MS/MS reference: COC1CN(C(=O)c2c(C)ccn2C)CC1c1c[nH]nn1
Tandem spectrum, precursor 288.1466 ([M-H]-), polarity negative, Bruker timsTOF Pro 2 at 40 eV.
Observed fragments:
m/z,RA
78.0340,30
80.0495,29
94.0655,100
105.0449,57
106.0293,34
118.0401,55
123.0436,69
133.0404,75
187.0879,42
201.1021,43
214.0980,71
256.1200,84
